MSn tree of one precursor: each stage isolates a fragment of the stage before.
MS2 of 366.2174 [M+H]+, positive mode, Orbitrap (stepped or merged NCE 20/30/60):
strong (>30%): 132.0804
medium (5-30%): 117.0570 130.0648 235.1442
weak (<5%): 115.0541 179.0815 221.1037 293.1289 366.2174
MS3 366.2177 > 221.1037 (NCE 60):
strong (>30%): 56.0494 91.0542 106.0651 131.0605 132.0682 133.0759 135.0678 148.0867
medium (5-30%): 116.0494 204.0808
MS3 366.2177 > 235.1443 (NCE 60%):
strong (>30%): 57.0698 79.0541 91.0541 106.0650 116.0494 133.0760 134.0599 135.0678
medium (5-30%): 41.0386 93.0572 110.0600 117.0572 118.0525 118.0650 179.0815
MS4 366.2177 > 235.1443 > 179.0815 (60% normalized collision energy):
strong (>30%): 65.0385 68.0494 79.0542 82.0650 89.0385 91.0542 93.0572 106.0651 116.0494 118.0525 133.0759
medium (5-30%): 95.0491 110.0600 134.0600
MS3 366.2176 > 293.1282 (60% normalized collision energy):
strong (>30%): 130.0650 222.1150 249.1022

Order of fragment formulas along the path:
C22H28N3O2+ -(C9H9N)-> C13H19N2O2+ -(C4H8)-> C9H11N2O2+
C22H28N3O2+ -(C4H11N)-> C18H17N2O2+
{"formula": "C22H27N3O2", "smiles": "C1Cc2cccnc2C(N(CC(C)C)C(=O)c2cc(C3CC3)[nH]c(=O)c2)C1"}
